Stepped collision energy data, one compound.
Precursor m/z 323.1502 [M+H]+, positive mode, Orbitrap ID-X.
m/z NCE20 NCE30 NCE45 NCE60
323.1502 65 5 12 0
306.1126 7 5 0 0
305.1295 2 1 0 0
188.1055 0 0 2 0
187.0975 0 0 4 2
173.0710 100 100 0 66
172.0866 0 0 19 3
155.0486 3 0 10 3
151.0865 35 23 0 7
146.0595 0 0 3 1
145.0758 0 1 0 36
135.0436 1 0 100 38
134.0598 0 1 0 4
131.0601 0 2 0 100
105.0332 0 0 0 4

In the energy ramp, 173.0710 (C10H9N2O+) starts as the base peak and 131.0601 (C8H7N2+) ends as it.
- Which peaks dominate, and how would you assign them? 173.0710 C10H9N2O+, 172.0866 C10H10N3+, 151.0865 C8H11N2O+, 145.0758 C9H9N2+, 131.0601 C8H7N2+
- What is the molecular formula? C18H18N4O2
- Suggested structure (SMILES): COc1ccc(C=NNC(=O)CCc2nc3ccccc3[nH]2)cc1
